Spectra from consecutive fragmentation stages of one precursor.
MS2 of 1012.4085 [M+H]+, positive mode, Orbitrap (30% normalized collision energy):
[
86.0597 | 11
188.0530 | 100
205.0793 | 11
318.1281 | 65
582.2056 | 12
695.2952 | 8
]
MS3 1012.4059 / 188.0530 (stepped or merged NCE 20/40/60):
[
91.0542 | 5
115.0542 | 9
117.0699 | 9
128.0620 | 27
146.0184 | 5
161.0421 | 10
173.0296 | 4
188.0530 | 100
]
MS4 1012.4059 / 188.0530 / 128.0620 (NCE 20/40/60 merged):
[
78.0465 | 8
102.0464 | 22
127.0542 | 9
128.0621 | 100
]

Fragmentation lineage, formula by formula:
C50H63ClN11O6S2+, minus C39H53ClN10O6S gives C11H10NS+
{"formula": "C50H62ClN11O6S2", "smiles": "CC(C)(C)C(NC(=O)CCCCCCC(=O)N1CCN(c2cc(Nc3ncc(C(=O)Nc4c(C)cccc4Cl)s3)nc(C)n2)CC1)C(=O)N1CC(O)CC1C(=O)NCc1ccc(-c2scnc2C)cc1"}
